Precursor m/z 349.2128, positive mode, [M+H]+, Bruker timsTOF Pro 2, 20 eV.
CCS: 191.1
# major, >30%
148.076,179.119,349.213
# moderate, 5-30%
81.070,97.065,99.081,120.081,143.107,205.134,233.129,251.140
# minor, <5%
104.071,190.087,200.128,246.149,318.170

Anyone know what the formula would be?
C19H28N2O4
Functional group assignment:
amide; benzene ring
Structural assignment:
CNC(=O)c1ccc(CN(C)C(=O)C(C)OCC2CCCCO2)cc1
